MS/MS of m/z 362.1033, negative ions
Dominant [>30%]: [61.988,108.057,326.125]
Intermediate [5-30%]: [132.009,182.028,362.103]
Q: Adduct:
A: [M+Cl]-
Q: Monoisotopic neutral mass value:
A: 327.1331
Q: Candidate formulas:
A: C11H20F3N5OS (-0.5 ppm), C13H18FN5O4 (-1.2 ppm), C16H17N5O3 (+2.3 ppm), C14H22N3O4P (-2.7 ppm), C12H25NO7S (-3.9 ppm); 20 CHNOPSFCl formulas within 5 ppm
Q: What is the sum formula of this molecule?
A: C16H17N5O3
Q: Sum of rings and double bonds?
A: 11
Q: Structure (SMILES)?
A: O=C(Nc1ccc2c(c1)OCO2)N1CC(n2cc(C3CC3)nn2)C1
Q: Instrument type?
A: Orbitrap ID-X, MSn scans merged into one pseudo-MS2
Q: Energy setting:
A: stepped or merged NCE 15/20/40/60
